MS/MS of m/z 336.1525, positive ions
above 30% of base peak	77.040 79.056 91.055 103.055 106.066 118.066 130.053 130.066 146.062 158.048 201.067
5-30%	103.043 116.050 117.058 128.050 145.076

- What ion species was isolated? [M+H]+
- Which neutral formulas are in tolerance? C17H19F2N3O2 (+2.1 ppm), C22H22ClN (+3.4 ppm), C22H19F2N (-9.9 ppm); 45 CHNOPSFCl formulas within 10 ppm
- What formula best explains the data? C17H19F2N3O2
- What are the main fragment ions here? 201.067 C11H9N2O2+, 130.066 C6H9FNO+, 103.043 C4H6FNO+
- Name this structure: N-[1-(difluoromethyl)cyclopentyl]-1-(4-methylphenyl)-5-oxo-2,5-dihydro-1H-pyrazole-3-carboxamide
- Give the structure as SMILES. Cc1ccc(-n2[nH]c(C(=O)NC3(C(F)F)CCCC3)cc2=O)cc1
- Instrument: Bruker timsTOF Pro 2
- Which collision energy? 60 eV
- Collision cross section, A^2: 184.0
